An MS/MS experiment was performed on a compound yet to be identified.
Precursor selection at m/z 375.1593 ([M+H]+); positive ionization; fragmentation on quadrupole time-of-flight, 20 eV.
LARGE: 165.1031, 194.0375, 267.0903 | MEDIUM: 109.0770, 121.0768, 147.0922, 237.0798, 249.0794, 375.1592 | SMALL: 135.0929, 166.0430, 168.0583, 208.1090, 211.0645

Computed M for [M+H]+: 375.1593 - 1.0073 = 374.1520
Formula: C19H23ClN4O2, +2.9 ppm, RDBE 10 (one of 99 candidates at 10 ppm).
The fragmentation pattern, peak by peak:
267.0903 C13H16ClN2O2+, loss of C6H8N2
249.0794 C13H14ClN2O+, loss of C6H10N2O
237.0798 C12H14ClN2O+, loss of C7H10N2O
194.0375 C10H9ClNO+, loss of C9H15N3O
165.1031 C9H13N2O+, loss of C10H11ClN2O
121.0768 C7H9N2+, loss of C12H15ClN2O2
109.0770 C6H9N2+, loss of C13H15ClN2O2
Substructures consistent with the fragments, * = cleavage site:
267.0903 *OCCC(*)NC(=O)N1CCc2cccc(Cl)c2C1
194.0375 *C(=O)N1CCc2cccc(Cl)c2C1
165.1031 *C1CCOC(c2ccnn2C)C1
109.0770 *CC(*)c1ccnn1C
Verdict: Cn1nccc1C1CC(NC(=O)N2CCc3cccc(Cl)c3C2)CCO1 (formula C19H23ClN4O2).
